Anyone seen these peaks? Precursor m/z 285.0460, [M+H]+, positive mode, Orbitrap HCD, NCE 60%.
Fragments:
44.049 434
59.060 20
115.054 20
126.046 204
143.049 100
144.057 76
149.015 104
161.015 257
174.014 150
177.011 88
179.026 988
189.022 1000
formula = C12H13ClN2O2S
smiles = NCCNS(=O)(=O)c1cccc2c(Cl)cccc12
